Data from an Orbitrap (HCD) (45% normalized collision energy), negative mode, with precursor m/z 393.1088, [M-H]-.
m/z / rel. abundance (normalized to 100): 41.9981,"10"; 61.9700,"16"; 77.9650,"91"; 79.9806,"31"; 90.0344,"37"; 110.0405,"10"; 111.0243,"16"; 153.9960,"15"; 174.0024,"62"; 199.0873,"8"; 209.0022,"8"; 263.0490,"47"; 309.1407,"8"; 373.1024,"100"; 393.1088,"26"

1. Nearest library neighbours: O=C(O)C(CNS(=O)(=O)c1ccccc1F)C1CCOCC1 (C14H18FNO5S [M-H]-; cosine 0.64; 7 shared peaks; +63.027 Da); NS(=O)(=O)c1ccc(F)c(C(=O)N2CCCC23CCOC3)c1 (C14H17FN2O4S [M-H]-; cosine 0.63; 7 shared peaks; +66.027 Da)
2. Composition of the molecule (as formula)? C19H20F2N2O3S
3. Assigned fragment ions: 373.1024 C19H18FN2O3S-, 263.0490 C12H11N2O3S-, 77.9650 NO2S-
4. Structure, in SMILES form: NS(=O)(=O)c1cc(C(=O)N2CCCCC2Cc2ccc(F)cc2)ccc1F
